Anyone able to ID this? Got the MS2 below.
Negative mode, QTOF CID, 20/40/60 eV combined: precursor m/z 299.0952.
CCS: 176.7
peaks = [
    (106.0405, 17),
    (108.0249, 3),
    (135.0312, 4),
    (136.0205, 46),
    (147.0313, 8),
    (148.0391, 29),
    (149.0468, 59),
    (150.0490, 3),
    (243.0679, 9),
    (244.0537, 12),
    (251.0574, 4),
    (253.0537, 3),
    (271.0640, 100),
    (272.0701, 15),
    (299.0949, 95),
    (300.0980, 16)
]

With [M-H]- as the ion type, we get M = 299.0952 + 1.0073 = 300.1025.
Exam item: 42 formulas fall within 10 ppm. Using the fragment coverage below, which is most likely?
C15H13FN4O2 +0.7 ppm, 93%
C9H19Cl2FN6 -2.5 ppm, 81%
C12H14F2N4O3 -3.1 ppm, 88%
C10H14ClFN8 +3.6 ppm, 89%
Fragment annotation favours C15H13FN4O2, with a +0.7 ppm error and RDBE of 11.
Peak-by-peak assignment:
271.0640 C13H8FN4O2-, loss of ethylene (C2H4)
251.0574 C13H7N4O2-, loss of C2H5F
149.0468 C6H5N4O-, loss of C9H7FO
147.0313 C6H3N4O-, loss of C9H9FO
136.0205 C7H3FNO-, loss of C8H9N3O
135.0312 C5H3N4O-, loss of C10H9FO
106.0405 C5H4N3-, loss of C10H8FNO2
Matched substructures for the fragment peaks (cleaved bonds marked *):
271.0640 *Oc1ccc(F)cc1C(*)Nc1ncnc2onc(C)c12
149.0468 *Nc1ncnc2onc(C)c12
147.0313 *Nc1ncnc2onc(C)c12
135.0312 *Nc1ncnc2onc(*)c12
With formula C15H13FN4O2, the structure that explains the spectrum is Cc1noc2ncnc(NC3CCOc4ccc(F)cc43)c12.
